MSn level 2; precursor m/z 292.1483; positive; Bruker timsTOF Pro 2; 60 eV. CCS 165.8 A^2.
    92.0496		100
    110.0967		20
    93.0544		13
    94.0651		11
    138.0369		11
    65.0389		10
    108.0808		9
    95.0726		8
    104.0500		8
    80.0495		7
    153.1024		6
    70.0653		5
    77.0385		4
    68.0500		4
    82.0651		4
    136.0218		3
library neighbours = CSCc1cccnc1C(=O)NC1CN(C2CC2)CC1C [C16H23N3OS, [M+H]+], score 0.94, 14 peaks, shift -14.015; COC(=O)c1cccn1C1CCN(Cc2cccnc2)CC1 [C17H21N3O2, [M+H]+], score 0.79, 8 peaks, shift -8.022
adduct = [M+H]+
candidate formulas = C9H20F3N3O4 (+1.5 ppm), C15H21N3OS (+1.7 ppm), C9H21ClF3N5 (-9.4 ppm); 22 CHNOPSFCl formulas within 10 ppm
formula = C15H21N3OS
fragments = 138.0369 C7H8NS+; 110.0967 C7H12N+; 94.0651 C6H8N+; 92.0496 C6H6N+; 65.0389 C5H5+
diagnostic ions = 70.0653 = pyrrolinium (proline/pyrrolidine immonium)
smiles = CSCc1cccnc1C(=O)NC1CCN(C2CC2)C1
